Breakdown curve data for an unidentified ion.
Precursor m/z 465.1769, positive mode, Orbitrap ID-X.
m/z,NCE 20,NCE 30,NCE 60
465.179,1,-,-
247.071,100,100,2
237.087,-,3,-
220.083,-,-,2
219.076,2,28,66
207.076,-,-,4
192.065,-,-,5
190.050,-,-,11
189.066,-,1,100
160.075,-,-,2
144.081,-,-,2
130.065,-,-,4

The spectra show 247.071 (C12H11N2O4+) as the strongest signal at low energy, with 189.066 (C10H9N2O2+) taking its place at high energy.
Q: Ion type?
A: [M+H]+
Q: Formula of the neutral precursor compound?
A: C24H24N4O6
Q: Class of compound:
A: Organic acids and derivatives > Carboxylic acids and derivatives
Q: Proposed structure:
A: COC(=O)C(Cc1c[nH]c2ccccc12)NC(=O)Cn1cnc2cc(OC)c(OC)cc2c1=O
